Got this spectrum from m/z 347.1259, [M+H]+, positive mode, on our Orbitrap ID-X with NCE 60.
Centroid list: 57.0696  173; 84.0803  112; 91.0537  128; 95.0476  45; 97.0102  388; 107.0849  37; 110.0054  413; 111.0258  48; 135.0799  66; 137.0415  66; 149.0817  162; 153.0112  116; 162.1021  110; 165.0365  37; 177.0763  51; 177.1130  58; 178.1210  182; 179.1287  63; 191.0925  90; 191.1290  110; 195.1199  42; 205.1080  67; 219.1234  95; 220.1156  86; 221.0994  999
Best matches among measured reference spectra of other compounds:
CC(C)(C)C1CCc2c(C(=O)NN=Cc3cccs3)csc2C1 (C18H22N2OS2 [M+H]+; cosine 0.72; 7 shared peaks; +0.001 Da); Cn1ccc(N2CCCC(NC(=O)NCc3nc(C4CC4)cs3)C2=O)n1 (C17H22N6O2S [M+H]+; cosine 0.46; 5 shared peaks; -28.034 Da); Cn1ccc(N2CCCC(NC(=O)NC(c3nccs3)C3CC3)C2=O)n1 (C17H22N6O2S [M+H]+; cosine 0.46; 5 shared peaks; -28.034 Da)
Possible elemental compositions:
C12H20Cl2N8 (-0.5 ppm), C18H14N6O2 (+2.3 ppm), C17H19ClN4O2 (-3.0 ppm), C18H22N2OS2 (+3.7 ppm), C20H20F2OS (-4.8 ppm); 49 CHNOPSFCl formulas within 5 ppm
State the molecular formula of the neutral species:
C17H19ClN4O2
Structural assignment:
O=C(COc1ccc(Cl)cc1)Nc1cc(N2CCCCC2)ncn1
